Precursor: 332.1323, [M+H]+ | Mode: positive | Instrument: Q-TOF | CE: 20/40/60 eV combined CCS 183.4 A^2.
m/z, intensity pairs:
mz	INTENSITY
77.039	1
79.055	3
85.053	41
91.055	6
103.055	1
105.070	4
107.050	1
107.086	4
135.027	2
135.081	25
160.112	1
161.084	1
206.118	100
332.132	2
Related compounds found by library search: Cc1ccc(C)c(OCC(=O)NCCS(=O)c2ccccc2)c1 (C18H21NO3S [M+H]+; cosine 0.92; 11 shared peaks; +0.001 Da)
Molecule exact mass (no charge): 331.1242
Neutral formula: C18H21NO3S
Annotated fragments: 206.118 C12H16NO2+, 135.081 C9H11O+, 85.053 C4H7NO+
What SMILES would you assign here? CCc1ccc(OCC(=O)NCCS(=O)c2ccccc2)cc1
